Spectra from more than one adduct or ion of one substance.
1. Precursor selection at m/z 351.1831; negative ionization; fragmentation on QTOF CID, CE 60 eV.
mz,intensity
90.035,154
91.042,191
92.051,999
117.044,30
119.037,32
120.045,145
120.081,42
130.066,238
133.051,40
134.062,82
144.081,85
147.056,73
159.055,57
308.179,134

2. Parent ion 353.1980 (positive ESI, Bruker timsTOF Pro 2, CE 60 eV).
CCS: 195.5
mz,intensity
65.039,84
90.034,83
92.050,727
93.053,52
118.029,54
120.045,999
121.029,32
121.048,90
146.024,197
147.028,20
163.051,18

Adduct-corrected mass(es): 352.1904 from 351.1831 as [M-H]-, 352.1907 from 353.1980 as [M+H]+.
- What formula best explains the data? C20H24N4O2
- Fragment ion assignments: from the [M-H]- precursor, 130.066 C9H8N-; 120.045 C7H6NO-; 92.051 C6H6N-; 91.042 C6H5N-; 90.035 C6H4N-
- Annotation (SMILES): Cc1cccc(N2CCN(C(=O)c3ccc(NC(N)=O)cc3)CC2)c1C
